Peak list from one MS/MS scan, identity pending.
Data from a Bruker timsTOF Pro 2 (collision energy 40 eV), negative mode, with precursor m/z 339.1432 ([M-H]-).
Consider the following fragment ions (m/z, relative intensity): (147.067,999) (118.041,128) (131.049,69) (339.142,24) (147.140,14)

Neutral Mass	340.1511
Formula	C16H19F3N4O
Smiles	O=C(CC1CCC(C(F)(F)F)CC1)NCc1nc2cccnc2[nH]1
